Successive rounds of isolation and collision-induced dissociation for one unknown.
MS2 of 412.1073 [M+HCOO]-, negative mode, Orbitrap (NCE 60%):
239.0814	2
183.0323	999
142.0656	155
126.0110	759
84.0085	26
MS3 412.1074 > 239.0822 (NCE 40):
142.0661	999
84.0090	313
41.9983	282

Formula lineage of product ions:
C21H19ClN3O4- -(C7H8ClNO2)-> C14H11N2O2-
Best-fit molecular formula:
C20H18ClN3O2
Which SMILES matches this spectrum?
N(CC(=O)Nc1ccc(Cl)cc1)C(=O)CCc1ccc2ccccc2n1
